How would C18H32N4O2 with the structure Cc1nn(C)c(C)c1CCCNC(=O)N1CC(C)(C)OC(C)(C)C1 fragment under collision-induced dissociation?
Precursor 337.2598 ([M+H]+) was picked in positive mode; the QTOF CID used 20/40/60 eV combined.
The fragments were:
82.0656 <3> | 123.0923 <14> | 126.1281 <55> | 144.1387 <10> | 151.1236 <5> | 194.1295 <46> | 319.2496 <33> | 337.2604 <100>
